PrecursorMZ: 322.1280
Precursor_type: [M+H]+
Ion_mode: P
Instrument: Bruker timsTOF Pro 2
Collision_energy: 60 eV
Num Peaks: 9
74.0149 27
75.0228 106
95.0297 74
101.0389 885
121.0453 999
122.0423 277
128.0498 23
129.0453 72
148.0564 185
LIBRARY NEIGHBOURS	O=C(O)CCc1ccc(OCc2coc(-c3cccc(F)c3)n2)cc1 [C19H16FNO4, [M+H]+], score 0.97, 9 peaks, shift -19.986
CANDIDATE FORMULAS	C17H20FNO2S (+2.6 ppm), C14H19ClF3N3 (-3.9 ppm), C10H23ClF2N3O2P (+7.1 ppm), C12H23N3O3S2 (+8.2 ppm); 45 CHNOPSFCl formulas within 10 ppm
FORMULA	C17H20FNO2S
FRAGMENTS	148.0564 C9H7FN+, 95.0297 C6H4F+, 75.0228 C6H3+
RDBE	8
SMILES	O=S(Cc1coc(-c2cccc(F)c2)n1)CC1CCCCC1
